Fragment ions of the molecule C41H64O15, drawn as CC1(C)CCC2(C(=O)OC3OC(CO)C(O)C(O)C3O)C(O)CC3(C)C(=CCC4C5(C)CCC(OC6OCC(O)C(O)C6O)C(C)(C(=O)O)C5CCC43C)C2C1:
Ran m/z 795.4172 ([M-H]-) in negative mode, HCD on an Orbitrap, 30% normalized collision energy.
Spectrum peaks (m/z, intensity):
<mz_array>59.0134 71.0133 85.0290 89.0239 101.0239 113.0239 119.0345 131.0344 149.0448 439.3195</mz_array>
<intensity_array>666 651 48 1000 128 160 56 198 189 456</intensity_array>
